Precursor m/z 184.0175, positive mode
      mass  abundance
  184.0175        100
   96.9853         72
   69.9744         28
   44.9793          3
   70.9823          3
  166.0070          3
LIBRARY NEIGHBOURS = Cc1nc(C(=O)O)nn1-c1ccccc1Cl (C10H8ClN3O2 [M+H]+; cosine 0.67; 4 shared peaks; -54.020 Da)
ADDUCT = [M+H]+
FORMULA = C6H5N3O2S
PRECURSOR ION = C6H6N3O2S+
GROUPS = carboxylic acid; imidazole
SMILES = Cc1nn2cc(C(=O)O)nc2s1
INSTRUMENT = Orbitrap ID-X, MSn scans merged into one pseudo-MS2
COLLISION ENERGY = stepped or merged NCE 20/40/60
